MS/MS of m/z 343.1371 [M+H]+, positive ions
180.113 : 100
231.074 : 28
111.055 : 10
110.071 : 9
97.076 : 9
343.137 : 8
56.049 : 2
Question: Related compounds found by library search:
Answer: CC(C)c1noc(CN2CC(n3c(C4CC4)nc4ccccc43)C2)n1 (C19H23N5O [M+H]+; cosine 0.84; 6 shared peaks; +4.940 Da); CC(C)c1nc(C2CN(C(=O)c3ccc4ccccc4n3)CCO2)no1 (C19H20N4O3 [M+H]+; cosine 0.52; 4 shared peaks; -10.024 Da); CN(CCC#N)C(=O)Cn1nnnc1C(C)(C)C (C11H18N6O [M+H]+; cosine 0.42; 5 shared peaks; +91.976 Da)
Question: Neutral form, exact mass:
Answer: 342.1304
Question: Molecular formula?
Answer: C15H17F3N4O2
Question: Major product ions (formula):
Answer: 231.074 C10H10F3N2O+; 180.113 C9H14N3O+; 111.055 C5H7N2O+; 110.071 C5H8N3+; 97.076 C5H9N2+
Question: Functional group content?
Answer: tertiary amine; pyridine; trifluoromethyl
Question: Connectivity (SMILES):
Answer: CC(C)c1noc(CN2CC(Oc3ccnc(C(F)(F)F)c3)C2)n1
Question: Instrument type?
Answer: Orbitrap ID-X
Question: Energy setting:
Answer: NCE 15%
